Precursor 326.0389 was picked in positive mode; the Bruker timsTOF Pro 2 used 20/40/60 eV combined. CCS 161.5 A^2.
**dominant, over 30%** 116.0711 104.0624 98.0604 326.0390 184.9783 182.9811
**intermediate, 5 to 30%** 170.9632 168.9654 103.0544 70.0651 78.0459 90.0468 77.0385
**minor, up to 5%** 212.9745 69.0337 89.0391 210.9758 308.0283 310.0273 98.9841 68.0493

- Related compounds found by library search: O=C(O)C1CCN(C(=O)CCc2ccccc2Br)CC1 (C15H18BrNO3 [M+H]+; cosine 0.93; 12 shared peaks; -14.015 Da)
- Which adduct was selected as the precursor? [M+H]+
- From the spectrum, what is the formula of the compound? C14H16BrNO3
- Fragment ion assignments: 182.9811 C8H8Br+, 168.9654 C7H6Br+, 116.0711 C5H10NO2+, 104.0624 C8H8+, 103.0544 C8H7+, 98.0604 C5H8NO+, 78.0459 C6H6+, 70.0651 C4H8N+
- Suggested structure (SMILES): c1ccc(CCC(=O)N2CCC(C(=O)O)C2)c(Br)c1
- Common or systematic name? 1-[3-(2-bromophenyl)propanoyl]pyrrolidine-3-carboxylic acid
